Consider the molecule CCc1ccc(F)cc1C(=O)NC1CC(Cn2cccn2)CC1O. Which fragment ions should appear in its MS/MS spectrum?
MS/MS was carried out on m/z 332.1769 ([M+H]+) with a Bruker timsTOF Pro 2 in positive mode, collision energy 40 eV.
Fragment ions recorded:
**INTENSE (above 30% of base peak)** 151.056
**MODERATE (5-30%)** 77.040 79.055 103.055 109.046 123.061 133.046
**FAINT (below 5%)** 69.046
Ion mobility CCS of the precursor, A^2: 179.4
